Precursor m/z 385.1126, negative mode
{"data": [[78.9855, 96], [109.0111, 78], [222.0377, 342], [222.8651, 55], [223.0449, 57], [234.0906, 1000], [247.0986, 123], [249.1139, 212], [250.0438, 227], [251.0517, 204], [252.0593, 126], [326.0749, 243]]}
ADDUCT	[M-H]-
NEUTRAL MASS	386.1201
CANDIDATE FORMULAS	C12H16F2N10OS (+0.4 ppm), C22H18N4OS (-0.7 ppm), C13H24ClFN4O4S (+2.1 ppm), C18H21ClF2N2O3 (-2.6 ppm), C13H24ClF5N2OS (-5.0 ppm); 75 CHNOPSFCl formulas within 5 ppm
FORMULA	C22H18N4OS
FRAGMENTS	326.0749 C20H12N3S-, 252.0593 C14H10N3S-, 250.0438 C14H8N3S-, 109.0111 C6H5S-
INSTRUMENT	Orbitrap ID-X
COLLISION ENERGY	60% (normalized)
